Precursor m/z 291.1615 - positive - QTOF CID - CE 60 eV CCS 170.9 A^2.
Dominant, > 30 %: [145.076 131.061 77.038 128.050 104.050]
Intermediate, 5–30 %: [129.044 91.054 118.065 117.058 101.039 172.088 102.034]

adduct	[M+H]+
neutral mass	290.1531
precursor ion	C18H19N4+
fragments	145.076 C9H9N2+; 131.061 C8H7N2+; 128.050 C9H6N+; 104.050 C7H6N+; 77.038 C6H5+
diagnostic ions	77.038 = phenyl
formula	C18H18N4
rdbe	12
groups	aniline nitrogen; benzene ring; piperazine; pyrimidine
smiles	c1ccc(N2CCN(c3ncnc4ccccc34)CC2)cc1
